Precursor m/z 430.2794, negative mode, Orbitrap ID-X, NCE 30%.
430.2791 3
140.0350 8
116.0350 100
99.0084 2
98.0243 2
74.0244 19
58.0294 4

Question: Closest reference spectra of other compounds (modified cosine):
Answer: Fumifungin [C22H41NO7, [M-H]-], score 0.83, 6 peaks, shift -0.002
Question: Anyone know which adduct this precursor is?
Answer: [M-H]-
Question: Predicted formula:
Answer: C22H41NO7
Question: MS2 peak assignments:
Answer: 140.0350 C6H6NO3-, 116.0350 C4H6NO3-, 74.0244 C2H4NO2-, 58.0294 C2H4NO-
Question: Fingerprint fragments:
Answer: 74.0244 = glycinate
Question: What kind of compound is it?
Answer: Sphingolipids / Ceramides
Question: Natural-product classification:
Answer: Fatty acids; Sphingolipids; Sphingoid bases
Question: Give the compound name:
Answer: Sphingofungin D
Question: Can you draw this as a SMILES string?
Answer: CCCCCCC(O)CCCCCCC=CC(O)C(O)C(O)C(NC(C)=O)C(=O)O
Question: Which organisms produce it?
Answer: Aspergillus fumigatus
